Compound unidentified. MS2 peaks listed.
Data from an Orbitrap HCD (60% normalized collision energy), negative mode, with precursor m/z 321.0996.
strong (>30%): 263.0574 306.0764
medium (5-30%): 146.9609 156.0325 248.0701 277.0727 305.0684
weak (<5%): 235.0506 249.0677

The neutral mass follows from [M-H]- as 321.0996 + 1.0073 = 322.1069 Da.
Only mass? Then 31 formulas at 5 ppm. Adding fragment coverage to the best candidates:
C17H14N4O3 +0.9 ppm, 97%
C9H18N6O5S +2.9 ppm, 97%
C13H18F3N2O2P +3.3 ppm, 97%
C7H20F2N6O2S2 +3.6 ppm, 97%
C11H15N8O2P +4.1 ppm, 97%
Fragment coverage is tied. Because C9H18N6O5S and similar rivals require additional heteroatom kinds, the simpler C17H14N4O3 is chosen (+0.9 ppm; RDBE 13).
Explained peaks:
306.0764 C16H10N4O3-, loss of a methyl radical (CH3)
305.0684 C16H9N4O3-, loss of CH4
277.0727 C15H9N4O2-, loss of C2H4O
263.0574 C14H7N4O2-, loss of C3H6O
These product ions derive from COc1cc(OC)cc(-c2nc3c4ccccc4[nH]c(=O)n3n2)c1, molecular formula C17H14N4O3.
